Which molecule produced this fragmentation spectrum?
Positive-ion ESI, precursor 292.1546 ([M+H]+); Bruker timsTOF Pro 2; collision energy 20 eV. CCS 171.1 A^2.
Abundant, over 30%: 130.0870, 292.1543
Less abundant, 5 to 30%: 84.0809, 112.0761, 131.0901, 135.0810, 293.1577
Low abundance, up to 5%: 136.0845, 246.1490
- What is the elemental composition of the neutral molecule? C16H21NO4
- Enter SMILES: COc1cc(CC(=O)N2CCC(C)(C(=O)O)C2)ccc1C
